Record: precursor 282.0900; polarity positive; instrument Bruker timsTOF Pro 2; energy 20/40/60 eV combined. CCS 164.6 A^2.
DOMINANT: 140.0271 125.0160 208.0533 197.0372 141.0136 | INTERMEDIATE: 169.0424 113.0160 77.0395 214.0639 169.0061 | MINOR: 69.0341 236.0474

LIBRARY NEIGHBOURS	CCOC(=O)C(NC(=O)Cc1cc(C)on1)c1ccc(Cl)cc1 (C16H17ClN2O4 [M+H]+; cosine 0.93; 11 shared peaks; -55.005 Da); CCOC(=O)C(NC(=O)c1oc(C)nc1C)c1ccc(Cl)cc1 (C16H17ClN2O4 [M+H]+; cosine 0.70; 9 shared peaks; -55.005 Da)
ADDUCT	[M+H]+
NEUTRAL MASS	281.0819
CANDIDATE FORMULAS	C13H8FN7 (+0.7 ppm), C10H17F2N3S2 (-1.7 ppm), C14H16ClNO3 (+3.0 ppm), C10H14F3N3OS (+6.2 ppm); 34 CHNOPSFCl formulas within 10 ppm
FORMULA	C14H16ClNO3
DIAGNOSTIC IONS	125.0160 = chlorobenzyl; 77.0395 = phenyl
RDBE	7
SMILES	CCOC(=O)C(NC(=O)C1CC1)c1ccc(Cl)cc1
